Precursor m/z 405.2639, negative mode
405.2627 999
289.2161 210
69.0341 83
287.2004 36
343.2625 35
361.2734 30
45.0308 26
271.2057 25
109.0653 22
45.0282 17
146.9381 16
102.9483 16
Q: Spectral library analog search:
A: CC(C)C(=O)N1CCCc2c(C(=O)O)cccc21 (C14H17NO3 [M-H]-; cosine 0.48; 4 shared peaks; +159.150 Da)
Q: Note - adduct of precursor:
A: [M-H]-
Q: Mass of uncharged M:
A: 406.2719
Q: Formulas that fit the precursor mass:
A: C19H39ClN4O3 (+0.3 ppm), C25H39FOS (+1.5 ppm), C24H38O5 (-1.8 ppm), C17H35FN6O4 (+2.0 ppm); 16 CHNOPSFCl formulas within 5 ppm
Q: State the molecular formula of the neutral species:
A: C24H38O5
Q: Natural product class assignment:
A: Terpenoids / Steroids / Cholane steroids
Q: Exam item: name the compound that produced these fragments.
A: 7 alpha,12alpha-Dihydroxy-3-ketocholanic acid
Q: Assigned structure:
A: CC(CCC(=O)O)C1CCC2C3C(O)CC4CC(=O)CCC4(C)C3CC(O)C12C
Q: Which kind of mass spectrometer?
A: Orbitrap ID-X
Q: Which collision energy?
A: merged NCE 20/60
